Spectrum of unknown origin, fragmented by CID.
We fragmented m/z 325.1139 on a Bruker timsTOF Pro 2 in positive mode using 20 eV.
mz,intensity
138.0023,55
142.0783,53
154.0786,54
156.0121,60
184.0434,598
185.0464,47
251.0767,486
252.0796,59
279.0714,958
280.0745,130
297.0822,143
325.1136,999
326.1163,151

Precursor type [M+H]+; M(neutral) = 325.1139 - 1.0073 = 324.1066 Da.
Formula: C14H17FN4O2S, +3.1 ppm, RDBE 8 (one of 63 candidates at 10 ppm).
Peak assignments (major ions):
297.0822 C12H14FN4O2S+, loss of ethylene (C2H4)
279.0714 C12H12FN4OS+, loss of ethanol (C2H6O)
251.0767 C11H12FN4S+, loss of C3H6O2
184.0434 C8H10NO2S+, loss of C6H8FN3
156.0121 C6H6NO2S+, loss of C8H12FN3
154.0786 C7H9FN3+, loss of C7H9NO2S
142.0783 C6H9FN3+, loss of C8H9NO2S
Proposed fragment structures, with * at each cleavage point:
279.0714 *C(=O)c1nc(CNc2ncnc(CC)c2F)sc1C
251.0767 *c1nc(CNc2ncnc(CC)c2F)sc1C
184.0434 *Cc1nc(C(=O)OCC)c(C)s1
154.0786 *CNc1ncnc(CC)c1F
Name: ethyl 2-{[(6-ethyl-5-fluoropyrimidin-4-yl)amino]methyl}-5-methyl-1,3-thiazole-4-carboxylate; Formula: C14H17FN4O2S; SMILES: CCOC(=O)c1nc(CNc2ncnc(CC)c2F)sc1C
